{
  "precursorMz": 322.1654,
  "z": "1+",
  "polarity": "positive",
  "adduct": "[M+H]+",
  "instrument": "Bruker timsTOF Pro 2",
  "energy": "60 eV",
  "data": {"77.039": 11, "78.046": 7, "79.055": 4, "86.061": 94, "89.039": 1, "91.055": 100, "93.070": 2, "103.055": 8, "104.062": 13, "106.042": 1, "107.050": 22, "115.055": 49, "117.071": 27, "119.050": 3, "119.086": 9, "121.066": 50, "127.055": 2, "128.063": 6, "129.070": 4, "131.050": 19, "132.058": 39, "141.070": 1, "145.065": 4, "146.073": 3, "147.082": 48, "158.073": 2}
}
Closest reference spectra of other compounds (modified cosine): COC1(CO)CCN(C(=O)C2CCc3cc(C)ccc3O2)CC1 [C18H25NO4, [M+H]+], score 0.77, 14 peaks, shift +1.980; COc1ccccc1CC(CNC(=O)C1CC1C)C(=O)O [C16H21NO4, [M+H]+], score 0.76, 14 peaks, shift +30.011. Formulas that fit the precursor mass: C10H23N7O3S (-0.6 ppm), C13H19F4N5 (+1.4 ppm), C17H23NO5 (+1.6 ppm), C15H25F2NO2S (+2.2 ppm), C15H22F3NO3 (+9.2 ppm); 28 CHNOPSFCl formulas within 10 ppm. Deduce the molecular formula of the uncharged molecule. C17H23NO5. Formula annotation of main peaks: 121.066 C8H9O+, 91.055 C7H7+, 86.061 C4H8NO+. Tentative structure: COc1ccc(CCCCC(=O)N2CCOCC2C(=O)O)cc1.
